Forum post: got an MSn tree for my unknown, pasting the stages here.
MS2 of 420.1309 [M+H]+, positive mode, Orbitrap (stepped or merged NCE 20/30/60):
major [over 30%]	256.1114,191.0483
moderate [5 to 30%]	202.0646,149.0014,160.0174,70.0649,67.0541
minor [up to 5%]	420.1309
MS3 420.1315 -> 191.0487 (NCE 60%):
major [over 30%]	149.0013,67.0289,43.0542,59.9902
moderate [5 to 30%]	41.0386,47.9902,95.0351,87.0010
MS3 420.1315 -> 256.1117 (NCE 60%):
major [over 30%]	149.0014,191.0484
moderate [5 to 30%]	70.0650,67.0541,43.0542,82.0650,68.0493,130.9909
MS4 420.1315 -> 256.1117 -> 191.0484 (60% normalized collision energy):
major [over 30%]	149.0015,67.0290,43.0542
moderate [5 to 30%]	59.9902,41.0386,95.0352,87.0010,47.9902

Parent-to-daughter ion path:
C16H21F3N5O3S+ -(C5H3F3N2O)-> C11H18N3O2S+
Formula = C16H20F3N5O3S
Smiles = CC(C)n1cnc(S(=O)(=O)N2CCC(Oc3nccc(C(F)(F)F)n3)CC2)c1
Name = 2-[(1-{[1-(propan-2-yl)-1H-imidazol-4-yl]sulfonyl}piperidin-4-yl)oxy]-4-(trifluoromethyl)pyrimidine
